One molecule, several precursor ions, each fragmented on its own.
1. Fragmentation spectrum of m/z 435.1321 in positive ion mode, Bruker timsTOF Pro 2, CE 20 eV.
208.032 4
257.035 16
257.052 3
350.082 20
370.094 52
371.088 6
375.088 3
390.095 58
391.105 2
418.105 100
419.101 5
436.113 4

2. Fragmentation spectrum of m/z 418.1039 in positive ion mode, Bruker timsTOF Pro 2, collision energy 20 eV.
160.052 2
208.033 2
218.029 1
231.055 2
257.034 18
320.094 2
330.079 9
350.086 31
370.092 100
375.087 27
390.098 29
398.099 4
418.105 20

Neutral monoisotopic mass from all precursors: 417.0983 from 435.1321 as [M+NH4]+; 417.0966 from 418.1039 as [M+H]+.
Question: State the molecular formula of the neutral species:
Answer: C18H11F4N7O
Question: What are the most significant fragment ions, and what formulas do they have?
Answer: from the [M+NH4]+ precursor, 418.105 C18H12F4N7O+; 257.035 C11H5F4N2O+
Question: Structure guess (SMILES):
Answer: C(=O)(Nc1cccc(-c2nnn[nH]2)c1)c1cnn(-c2ccc(F)cc2)c1C(F)(F)F
